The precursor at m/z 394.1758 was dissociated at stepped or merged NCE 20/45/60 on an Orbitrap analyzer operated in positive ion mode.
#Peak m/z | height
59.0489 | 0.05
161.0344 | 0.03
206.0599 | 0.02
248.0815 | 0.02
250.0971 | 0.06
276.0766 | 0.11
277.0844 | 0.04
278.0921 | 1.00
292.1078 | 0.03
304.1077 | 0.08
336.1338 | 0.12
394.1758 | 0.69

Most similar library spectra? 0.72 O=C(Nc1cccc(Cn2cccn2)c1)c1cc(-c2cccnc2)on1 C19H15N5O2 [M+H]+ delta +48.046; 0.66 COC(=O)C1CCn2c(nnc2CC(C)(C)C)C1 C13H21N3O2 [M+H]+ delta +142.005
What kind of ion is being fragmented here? [M+H]+
Chemical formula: C22H23N3O4
Compound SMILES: C#Cc1cccc(Nc2ncnc3cc(OCCOC)c(OCCOC)cc23)c1
Q: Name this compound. Erlotinib
